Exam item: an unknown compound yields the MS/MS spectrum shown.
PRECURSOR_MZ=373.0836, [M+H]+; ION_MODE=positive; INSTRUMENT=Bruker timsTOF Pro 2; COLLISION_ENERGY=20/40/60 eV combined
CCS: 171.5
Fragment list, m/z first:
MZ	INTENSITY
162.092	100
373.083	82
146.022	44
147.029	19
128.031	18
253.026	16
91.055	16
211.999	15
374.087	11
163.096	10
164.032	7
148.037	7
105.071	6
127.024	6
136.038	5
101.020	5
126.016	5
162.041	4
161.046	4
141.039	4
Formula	C16H15F3N2O3S
Smiles	O=S(=O)(c1ccc(C(F)(F)F)nc1)N1CCOCC1c1ccccc1
